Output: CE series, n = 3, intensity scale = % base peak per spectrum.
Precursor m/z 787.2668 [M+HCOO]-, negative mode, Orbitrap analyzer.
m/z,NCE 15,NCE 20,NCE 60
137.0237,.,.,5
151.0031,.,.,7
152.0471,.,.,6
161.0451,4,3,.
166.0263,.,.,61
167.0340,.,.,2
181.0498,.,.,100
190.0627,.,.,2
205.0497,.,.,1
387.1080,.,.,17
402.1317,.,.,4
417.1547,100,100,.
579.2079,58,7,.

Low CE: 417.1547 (C22H25O8-) most intense. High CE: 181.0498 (C9H9O4-) most intense.
Which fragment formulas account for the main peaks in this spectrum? 579.2079 C28H35O13-, 417.1547 C22H25O8-, 181.0498 C9H9O4-
Write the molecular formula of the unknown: C34H46O18
Elucidated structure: COc1cc(C2OCC3C(c4cc(OC)c(OC5OC(CO)C(O)C(O)C5O)c(OC)c4)OCC23)cc(OC)c1OC1OC(CO)C(O)C(O)C1O
Q: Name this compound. Liriodendrin
Occurrence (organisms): Eleutherococcus senticosus, Viscum album, Kalopanax septemlobus, Sargentodoxa cuneata, among others
